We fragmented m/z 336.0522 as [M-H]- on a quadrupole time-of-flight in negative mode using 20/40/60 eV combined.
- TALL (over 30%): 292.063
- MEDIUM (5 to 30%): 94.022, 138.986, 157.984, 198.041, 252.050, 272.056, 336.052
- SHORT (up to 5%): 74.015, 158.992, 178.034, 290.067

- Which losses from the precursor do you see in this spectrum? CO2 (carbon dioxide) to 292.063
- Write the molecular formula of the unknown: C13H14F3NO4S
- Which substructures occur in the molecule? carboxylic acid, sulfonamide, benzene ring, aryl fluoride
- Putative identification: 4-{[3-(2,2-difluoroethyl)-3-methylazetidin-1-yl]sulfonyl}-3-fluorobenzoic acid
- Which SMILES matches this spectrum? CC1(CC(F)F)CN(S(=O)(=O)c2ccc(C(=O)O)cc2F)C1
